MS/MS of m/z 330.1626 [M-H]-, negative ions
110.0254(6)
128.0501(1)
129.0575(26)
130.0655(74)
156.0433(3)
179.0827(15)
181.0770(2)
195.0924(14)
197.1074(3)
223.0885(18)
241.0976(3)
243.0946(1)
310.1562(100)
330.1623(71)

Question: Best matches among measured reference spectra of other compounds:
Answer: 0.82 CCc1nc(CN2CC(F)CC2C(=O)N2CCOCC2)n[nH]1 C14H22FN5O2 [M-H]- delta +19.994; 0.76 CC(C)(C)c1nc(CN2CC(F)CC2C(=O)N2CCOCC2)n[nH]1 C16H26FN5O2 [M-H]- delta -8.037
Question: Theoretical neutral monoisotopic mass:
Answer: 331.1696
Question: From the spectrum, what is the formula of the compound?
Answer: C18H22FN3O2
Question: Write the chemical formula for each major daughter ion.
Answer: 310.1562 C18H20N3O2-; 241.0976 C14H13N2O2-; 197.1074 C13H13N2-; 195.0924 C13H11N2-; 179.0827 C9H11N2O2-; 130.0655 C9H8N-; 129.0575 C9H7N-; 110.0254 C5H4NO2-
Question: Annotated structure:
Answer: O=C(C1CC(F)CN1Cc1cccc2cc[nH]c12)N1CCOCC1
Question: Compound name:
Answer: 7-{[(2S,4R)-4-fluoro-2-(morpholine-4-carbonyl)pyrrolidin-1-yl]methyl}-1H-indole
Question: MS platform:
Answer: Bruker timsTOF Pro 2
Question: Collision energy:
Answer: 20/40/60 eV combined
Question: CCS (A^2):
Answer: 172.3
